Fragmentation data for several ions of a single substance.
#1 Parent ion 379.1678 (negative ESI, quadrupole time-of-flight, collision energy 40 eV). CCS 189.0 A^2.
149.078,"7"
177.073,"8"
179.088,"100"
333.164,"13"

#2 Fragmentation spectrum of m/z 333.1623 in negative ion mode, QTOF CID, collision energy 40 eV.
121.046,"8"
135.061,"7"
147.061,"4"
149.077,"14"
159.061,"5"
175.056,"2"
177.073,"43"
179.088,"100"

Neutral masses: 334.1696 from 379.1678 as [M+HCOO]-; 334.1696 from 333.1623 as [M-H]-.
What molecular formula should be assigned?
C18H23FN2O3
Product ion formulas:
from the [M-H]- precursor, 179.088 C11H12FO-; 177.073 C11H10FO-; 149.077 C10H10F-; 135.061 C9H8F-; 121.046 C8H6F-
Putative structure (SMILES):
CN1CC(C(=O)NCC2(c3cccc(F)c3)CCOCC2)CC1=O
Can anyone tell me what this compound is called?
N-{[4-(3-fluorophenyl)oxan-4-yl]methyl}-1-methyl-5-oxopyrrolidine-3-carboxamide
